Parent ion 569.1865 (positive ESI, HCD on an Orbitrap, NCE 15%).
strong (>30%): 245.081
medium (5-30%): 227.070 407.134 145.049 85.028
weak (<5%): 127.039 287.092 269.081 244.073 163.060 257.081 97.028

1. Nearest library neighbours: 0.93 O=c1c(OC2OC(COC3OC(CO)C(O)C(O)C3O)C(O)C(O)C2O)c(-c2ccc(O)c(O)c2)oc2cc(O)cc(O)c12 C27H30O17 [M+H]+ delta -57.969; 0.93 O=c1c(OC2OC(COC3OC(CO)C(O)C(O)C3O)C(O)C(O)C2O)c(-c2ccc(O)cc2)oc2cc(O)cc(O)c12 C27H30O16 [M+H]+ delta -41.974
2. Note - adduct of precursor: [M+H]+
3. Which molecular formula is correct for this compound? C26H32O14
4. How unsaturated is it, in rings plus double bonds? 11
5. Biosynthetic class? Shikimates and Phenylpropanoids / Stilbenoids / Monomeric stilbenes
6. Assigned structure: OCC1OC(Oc2cc(O)cc(C=Cc3ccc(OC4OC(CO)C(O)C(O)C4O)cc3O)c2)C(O)C(O)C1O
7. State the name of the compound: Mulberroside A
8. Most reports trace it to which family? Moraceae
